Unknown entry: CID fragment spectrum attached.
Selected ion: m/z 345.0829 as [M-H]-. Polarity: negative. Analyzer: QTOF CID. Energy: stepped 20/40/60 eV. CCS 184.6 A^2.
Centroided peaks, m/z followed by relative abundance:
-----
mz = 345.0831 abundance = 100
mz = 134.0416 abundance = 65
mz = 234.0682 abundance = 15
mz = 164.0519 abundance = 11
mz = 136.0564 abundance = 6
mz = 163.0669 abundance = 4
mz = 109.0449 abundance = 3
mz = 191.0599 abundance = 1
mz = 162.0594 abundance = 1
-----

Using [M-H]-, the arithmetic 345.0829 + 1.0073 gives 346.0902 Da for M.
Accurate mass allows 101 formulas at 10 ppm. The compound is C16H15FN4O2S (+0.6 ppm, 11 rings plus double bonds).
Explaining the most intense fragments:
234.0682 C11H9FN3O2-, loss of C5H5NS
163.0669 C9H8FN2-, loss of C7H6N2O2S
All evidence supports C16H15FN4O2S with the connectivity Cc1cc(F)ccc1-n1cc(O)c(C(=O)NCCc2cscn2)n1.
